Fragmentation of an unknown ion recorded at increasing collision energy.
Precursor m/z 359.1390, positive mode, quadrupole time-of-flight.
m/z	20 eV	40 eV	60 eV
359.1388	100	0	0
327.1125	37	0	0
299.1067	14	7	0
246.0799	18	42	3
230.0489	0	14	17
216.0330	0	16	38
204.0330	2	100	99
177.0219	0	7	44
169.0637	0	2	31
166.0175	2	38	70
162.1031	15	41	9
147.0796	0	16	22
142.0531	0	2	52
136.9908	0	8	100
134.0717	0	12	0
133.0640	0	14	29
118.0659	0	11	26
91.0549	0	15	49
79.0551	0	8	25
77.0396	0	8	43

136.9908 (C6H2ClN2+) becomes the base peak at high energy, while 359.1388 (C17H20ClN6O+) holds that role at low energy.
Ion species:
[M+H]+
Major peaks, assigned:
327.1125 C16H16ClN6+; 246.0799 C13H13ClN3+; 230.0489 C12H9ClN3+; 216.0330 C11H7ClN3+; 204.0330 C10H7ClN3+; 177.0219 C9H6ClN2+; 166.0175 C7H5ClN3+; 162.1031 C9H12N3+
What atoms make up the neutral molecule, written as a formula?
C17H19ClN6O
Structure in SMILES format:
COCc1n[nH]c(C2CN(c3ccc(Cl)c(C#N)n3)CC2C2CC2)n1
